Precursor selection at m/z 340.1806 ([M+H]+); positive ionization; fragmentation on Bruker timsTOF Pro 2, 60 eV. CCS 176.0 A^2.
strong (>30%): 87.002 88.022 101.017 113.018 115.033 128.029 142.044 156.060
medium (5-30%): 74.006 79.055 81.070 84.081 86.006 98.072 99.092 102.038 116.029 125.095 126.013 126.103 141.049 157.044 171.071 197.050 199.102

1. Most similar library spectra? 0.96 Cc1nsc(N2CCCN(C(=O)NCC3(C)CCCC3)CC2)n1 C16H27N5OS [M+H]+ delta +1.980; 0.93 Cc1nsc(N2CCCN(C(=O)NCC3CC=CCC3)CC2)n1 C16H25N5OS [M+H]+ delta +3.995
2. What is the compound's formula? C15H25N5O2S
3. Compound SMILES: Cc1nsc(N2CCCN(C(=O)NC3CCC(O)CC3)CC2)n1
